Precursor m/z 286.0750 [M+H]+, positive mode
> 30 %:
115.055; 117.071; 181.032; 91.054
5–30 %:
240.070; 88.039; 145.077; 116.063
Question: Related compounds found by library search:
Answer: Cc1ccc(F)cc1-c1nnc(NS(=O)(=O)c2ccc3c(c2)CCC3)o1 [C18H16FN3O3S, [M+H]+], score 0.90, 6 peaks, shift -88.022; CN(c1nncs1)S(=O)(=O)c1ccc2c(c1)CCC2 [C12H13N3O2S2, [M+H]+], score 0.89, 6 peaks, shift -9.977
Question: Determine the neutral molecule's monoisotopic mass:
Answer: 285.0671
Question: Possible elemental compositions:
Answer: C11H13FN3O3P (-0.5 ppm), C12H15NO5S (+2.2 ppm), C8H14F2N3O4P (-4.5 ppm), C9H19NO5S2 (-9.6 ppm); 34 CHNOPSFCl formulas within 10 ppm
Question: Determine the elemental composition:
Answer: C12H15NO5S
Question: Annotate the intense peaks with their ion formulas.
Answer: 240.070 C11H14NO3S+; 181.032 C9H9O2S+; 117.071 C9H9+; 116.063 C9H8+; 115.055 C9H7+; 91.054 C7H7+; 88.039 C3H6NO2+
Question: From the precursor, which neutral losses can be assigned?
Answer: CH2O2 (formic acid (or H2O + CO)) to 240.070
Question: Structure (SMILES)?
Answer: N(C(CO)C(=O)O)S(=O)(=O)c1ccc2c(c1)CCC2
Question: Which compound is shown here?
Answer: 2-(2,3-dihydro-1H-indene-5-sulfonamido)-3-hydroxypropanoic acid
Question: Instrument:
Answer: Bruker timsTOF Pro 2
Question: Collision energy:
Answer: stepped 20/40/60 eV
Question: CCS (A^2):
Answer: 163.0
